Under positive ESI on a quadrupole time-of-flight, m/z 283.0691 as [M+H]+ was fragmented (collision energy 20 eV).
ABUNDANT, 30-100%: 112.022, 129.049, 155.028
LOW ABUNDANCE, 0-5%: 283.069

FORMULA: C11H14N4OS2
GROUPS: urea, thiazole
SMILES: C(NC(=O)NCc1csc(C)n1)c1csc(C)n1
NAME: 1,3-bis[(2-methyl-1,3-thiazol-4-yl)methyl]urea
